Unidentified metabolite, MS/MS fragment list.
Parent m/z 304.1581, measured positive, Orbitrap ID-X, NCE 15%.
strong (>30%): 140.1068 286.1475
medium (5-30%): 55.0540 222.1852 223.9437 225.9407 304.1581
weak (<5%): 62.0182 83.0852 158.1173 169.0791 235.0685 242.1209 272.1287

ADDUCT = [M+H]+
FORMULA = C14H25NO4S
SMILES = O=C(O)CCC1CCCN(S(=O)(=O)CCC2CCC2)C1
